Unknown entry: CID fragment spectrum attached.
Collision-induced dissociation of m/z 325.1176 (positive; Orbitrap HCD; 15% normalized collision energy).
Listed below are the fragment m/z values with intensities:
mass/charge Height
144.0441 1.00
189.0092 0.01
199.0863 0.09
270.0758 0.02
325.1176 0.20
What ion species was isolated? [M+H]+
Which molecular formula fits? C18H16N2O4
Structure, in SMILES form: c1c(OC2CN(C(=O)c3ccc4[nH]ccc4c3)C2)cc(C)oc1=O
